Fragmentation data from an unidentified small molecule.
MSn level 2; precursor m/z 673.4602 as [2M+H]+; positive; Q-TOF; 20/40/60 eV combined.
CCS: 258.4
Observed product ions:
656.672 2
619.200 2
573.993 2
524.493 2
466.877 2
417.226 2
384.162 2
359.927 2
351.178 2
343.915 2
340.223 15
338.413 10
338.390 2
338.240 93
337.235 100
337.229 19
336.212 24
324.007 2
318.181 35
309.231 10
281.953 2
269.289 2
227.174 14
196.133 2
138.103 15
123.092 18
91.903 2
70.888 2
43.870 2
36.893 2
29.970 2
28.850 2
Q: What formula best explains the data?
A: C16H28N6O2
Q: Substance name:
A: 2-{4-[(piperazin-1-yl)methyl]-1H-1,2,3-triazol-1-yl}-1-(2,2,6-trimethylmorpholin-4-yl)ethan-1-one
Q: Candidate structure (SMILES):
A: CC1CN(C(=O)Cn2cc(CN3CCNCC3)nn2)CC(C)(C)O1
